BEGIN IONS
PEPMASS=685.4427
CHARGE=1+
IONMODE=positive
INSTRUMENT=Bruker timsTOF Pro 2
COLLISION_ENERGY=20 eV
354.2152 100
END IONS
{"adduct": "[2M+Na]+", "formula": "C19H29N3O2", "fragments": "354.2152 C19H29N3NaO2+"}
